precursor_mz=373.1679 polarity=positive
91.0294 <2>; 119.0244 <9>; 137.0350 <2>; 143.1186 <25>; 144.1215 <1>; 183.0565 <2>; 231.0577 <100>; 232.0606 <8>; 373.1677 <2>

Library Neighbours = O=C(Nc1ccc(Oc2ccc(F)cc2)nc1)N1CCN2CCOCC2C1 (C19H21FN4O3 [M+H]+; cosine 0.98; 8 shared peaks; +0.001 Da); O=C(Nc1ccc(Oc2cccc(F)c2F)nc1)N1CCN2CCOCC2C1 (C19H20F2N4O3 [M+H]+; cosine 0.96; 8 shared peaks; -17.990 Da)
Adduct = [M+H]+
Candidate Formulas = C12H21FN10OS (+0.5 ppm), C19H21FN4O3 (+2.3 ppm), C19H24N4O2S (-3.7 ppm); 82 CHNOPSFCl formulas within 10 ppm
Formula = C19H21FN4O3
Rdbe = 11
Smiles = c1ccc(Oc2ccc(NC(=O)N3CCN4CCOCC4C3)cn2)cc1F
Instrument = Bruker timsTOF Pro 2
Collision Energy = stepped 20/40/60 eV
Ccs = 198.4
